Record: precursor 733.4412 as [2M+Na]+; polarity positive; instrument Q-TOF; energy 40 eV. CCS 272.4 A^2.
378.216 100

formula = C21H29N3O2
